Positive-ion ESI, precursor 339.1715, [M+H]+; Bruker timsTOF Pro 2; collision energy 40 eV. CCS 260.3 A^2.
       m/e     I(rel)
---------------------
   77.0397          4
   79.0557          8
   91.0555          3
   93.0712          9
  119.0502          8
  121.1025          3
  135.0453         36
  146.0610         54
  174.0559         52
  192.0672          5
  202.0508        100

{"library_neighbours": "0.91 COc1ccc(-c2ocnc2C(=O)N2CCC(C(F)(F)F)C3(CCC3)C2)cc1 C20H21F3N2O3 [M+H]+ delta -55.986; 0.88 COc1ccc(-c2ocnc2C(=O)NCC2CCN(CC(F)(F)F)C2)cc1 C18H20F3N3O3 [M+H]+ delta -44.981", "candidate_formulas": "C18H27O4P (-1.4 ppm), C20H22N2O3 (+3.5 ppm), C12H27ClN6OS (-3.9 ppm), C17H23F5O (-7.9 ppm); 45 CHNOPSFCl formulas within 10 ppm", "formula": "C20H22N2O3", "diagnostic_ions": "77.0397 = phenyl", "smiles": "COc1ccc(-c2ocnc2C(=O)N2CC3(CCC3)C2C2CC2)cc1"}
